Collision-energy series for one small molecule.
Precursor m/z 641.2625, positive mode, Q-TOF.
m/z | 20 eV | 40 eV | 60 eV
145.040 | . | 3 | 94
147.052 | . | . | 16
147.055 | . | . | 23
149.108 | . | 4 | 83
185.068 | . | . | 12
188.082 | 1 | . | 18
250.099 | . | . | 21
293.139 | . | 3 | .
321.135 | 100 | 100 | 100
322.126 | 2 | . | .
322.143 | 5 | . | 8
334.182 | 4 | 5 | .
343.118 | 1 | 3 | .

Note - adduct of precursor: [2M+H]+. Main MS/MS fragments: 321.135 C18H17N4O2+, 250.099 C15H12N3O+, 149.108 C9H13N2+, 145.040 C8H5N2O+. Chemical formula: C18H16N4O2. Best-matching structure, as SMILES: O=C1NCCN(C(=O)c2c[nH]c3ncccc23)C1c1ccccc1.
